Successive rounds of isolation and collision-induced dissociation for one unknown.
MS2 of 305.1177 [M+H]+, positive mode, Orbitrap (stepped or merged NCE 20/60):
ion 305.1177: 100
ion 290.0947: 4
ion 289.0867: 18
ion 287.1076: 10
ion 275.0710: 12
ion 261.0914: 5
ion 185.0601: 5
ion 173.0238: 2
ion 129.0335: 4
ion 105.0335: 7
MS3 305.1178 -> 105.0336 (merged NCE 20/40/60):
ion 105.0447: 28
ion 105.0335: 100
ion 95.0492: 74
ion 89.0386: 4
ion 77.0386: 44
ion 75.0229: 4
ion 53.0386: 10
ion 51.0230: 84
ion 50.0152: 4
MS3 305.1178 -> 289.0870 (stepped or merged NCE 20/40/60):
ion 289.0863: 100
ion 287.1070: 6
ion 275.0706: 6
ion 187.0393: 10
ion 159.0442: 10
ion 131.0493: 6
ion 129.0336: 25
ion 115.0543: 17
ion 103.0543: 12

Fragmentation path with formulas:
C20H17O3+ -(CH4)-> C19H13O3+
Predicted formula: C20H16O3
Biosynthetic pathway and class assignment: Shikimates and Phenylpropanoids; Flavonoids; Flavones
Compound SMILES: CC1(C)C=Cc2c(ccc3c(=O)cc(-c4ccccc4)oc23)O1
Proposed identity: 8,8-Dimethyl-2-phenyl-4H,8H-benzo(1,2-b:3,4-b')dipyran-4-one
What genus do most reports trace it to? Lonchocarpus
